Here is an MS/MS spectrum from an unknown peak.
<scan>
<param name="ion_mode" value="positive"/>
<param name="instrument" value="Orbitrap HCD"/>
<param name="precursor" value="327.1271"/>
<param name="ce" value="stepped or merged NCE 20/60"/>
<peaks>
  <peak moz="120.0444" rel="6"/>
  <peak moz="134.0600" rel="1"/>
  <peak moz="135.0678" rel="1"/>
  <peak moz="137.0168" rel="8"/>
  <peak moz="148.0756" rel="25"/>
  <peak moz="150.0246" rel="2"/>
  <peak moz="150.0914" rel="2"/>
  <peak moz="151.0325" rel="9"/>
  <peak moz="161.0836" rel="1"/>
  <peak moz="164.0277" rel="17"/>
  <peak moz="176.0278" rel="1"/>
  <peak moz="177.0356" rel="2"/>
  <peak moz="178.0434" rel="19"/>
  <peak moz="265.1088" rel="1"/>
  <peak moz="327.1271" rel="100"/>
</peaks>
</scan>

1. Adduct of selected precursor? [M+H]+
2. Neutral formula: C17H18N4OS
3. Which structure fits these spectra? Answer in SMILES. COc1cccc(N2CCN(c3nc4cnccc4s3)CC2)c1
